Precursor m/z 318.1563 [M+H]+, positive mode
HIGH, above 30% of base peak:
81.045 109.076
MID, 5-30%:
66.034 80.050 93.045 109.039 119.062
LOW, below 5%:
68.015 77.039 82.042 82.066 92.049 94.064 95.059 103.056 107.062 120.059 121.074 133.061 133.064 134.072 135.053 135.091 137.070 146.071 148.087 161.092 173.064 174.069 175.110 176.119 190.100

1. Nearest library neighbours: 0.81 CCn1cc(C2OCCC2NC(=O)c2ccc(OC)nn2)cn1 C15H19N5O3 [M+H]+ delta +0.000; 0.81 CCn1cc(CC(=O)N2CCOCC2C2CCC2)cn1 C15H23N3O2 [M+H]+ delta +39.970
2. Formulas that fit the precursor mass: C15H19N5O3 (+0.7 ppm), C9H21F2N5O5 (-6.5 ppm), C8H24FN7OS2 (+7.1 ppm), C10H25F2N5S2 (-9.2 ppm), C12H23N5O3S (-9.9 ppm); 32 CHNOPSFCl formulas within 10 ppm
3. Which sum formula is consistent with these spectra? C15H19N5O3
4. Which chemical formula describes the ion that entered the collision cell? C15H20N5O3+
5. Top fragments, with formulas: 109.076 C6H9N2+; 81.045 C4H5N2+; 66.034 C4H4N+
6. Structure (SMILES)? n1c(C)cc(C(=O)NC2CCOC2c2cnn(CC)c2)nc1O
7. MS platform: Bruker timsTOF Pro 2
8. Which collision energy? 60 eV
9. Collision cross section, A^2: 167.7
